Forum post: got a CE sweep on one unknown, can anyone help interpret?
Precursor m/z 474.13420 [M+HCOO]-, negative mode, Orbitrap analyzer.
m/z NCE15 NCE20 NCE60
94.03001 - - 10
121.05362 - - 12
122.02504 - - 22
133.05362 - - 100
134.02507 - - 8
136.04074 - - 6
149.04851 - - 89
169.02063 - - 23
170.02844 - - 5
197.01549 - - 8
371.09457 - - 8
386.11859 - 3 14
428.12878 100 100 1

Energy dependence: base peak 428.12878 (C21H22N3O5S-) at low CE -> 133.05362 (C8H7NO-) at high CE.
fragments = 428.12878 C21H22N3O5S-; 386.11859 C19H20N3O4S-; 169.02063 C7H7NO2S-; 149.04851 C8H7NO2-; 133.05362 C8H7NO-; 121.05362 C7H7NO-; 94.03001 C5H4NO-
formula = C21H23N3O5S
name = N-[4-({5-METHOXY-1-METHYL-2-OXO-1,2-DIHYDROSPIRO[INDOLE-3,3'-PYRROLIDIN]-1'-YL}SULFONYL)PHENYL]ACETAMIDE
smiles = COc1ccc2c(c1)C1(CCN(S(=O)(=O)c3ccc(NC(C)=O)cc3)C1)C(=O)N2C
